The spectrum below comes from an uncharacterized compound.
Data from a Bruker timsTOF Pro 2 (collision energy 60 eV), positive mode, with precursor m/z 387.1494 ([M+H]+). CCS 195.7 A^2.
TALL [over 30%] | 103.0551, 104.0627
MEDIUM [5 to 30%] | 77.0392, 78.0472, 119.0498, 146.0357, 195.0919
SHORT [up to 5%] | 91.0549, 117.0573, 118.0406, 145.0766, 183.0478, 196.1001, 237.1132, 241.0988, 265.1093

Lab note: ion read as [M+H]+, so M = 387.1494 - 1.0073 = 386.1421 Da.
120 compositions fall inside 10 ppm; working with C19H22N4O3S (+2.2 ppm; RDBE 11).
Diagnostic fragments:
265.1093 C15H13N4O+, loss of C4H10O2S
195.0919 C13H11N2+, loss of C6H12N2O3S
146.0357 C7H4N3O+, loss of C12H19NO2S
118.0406 C6H4N3+, loss of C13H19NO3S
104.0627 C8H8+, loss of C11H15N4O3S
103.0551 C8H7+, loss of C11H16N4O3S
78.0472 C6H6+, loss of C13H17N4O3S
77.0392 C6H5+, loss of C13H18N4O3S; phenyl
Structural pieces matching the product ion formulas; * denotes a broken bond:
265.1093 *Cc1cccc(CNc2cc(-c3nc(*)no3)ccn2)c1
195.0919 *Cc1cccc(CNc2cc(*)ccn2)c1
146.0357 *c1cc(-c2nc(*)no2)ccn1
104.0627 *Cc1cccc(C*)c1
ID: CC(C)c1noc(-c2ccnc(NCc3cccc(CS(C)(=O)=O)c3)c2)n1  FORMULA: C19H22N4O3S
